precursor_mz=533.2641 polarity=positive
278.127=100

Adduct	[2M+Na]+
Formula	C15H17N3O
Instrument	Bruker timsTOF Pro 2
Collision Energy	40 eV
Ccs	228.2
